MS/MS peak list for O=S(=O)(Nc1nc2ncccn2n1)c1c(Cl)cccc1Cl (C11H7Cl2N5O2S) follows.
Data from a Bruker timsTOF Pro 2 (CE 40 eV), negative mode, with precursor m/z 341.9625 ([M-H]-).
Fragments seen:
(105.0338,100%); (92.0263,100%); (133.0403,40%); (106.0292,27%); (119.0357,20%) = C5H3N4-; (78.0226,7%)
